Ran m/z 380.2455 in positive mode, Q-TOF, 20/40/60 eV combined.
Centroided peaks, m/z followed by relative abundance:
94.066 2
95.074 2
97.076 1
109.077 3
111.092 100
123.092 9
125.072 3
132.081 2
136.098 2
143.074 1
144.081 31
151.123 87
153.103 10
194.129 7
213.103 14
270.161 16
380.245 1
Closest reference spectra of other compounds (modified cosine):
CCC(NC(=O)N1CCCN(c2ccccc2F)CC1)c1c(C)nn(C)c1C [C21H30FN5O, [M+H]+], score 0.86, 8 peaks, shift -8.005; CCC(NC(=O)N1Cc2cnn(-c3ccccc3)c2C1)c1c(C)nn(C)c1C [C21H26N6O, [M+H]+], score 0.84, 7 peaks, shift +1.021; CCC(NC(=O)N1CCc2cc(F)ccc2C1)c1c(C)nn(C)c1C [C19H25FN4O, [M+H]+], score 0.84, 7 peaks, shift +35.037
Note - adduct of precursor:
[M+H]+
Determine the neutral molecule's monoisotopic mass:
379.2372
Candidate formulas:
C22H29N5O (+2.7 ppm), C21H33NO5 (+6.2 ppm), C14H28F3N9 (-9.9 ppm); 25 CHNOPSFCl formulas within 10 ppm
Composition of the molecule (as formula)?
C22H29N5O
Calc. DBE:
11
Resolved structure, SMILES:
CCC(NC(=O)N1CCCn2c(cc3ccccc32)C1)c1c(C)nn(C)c1C
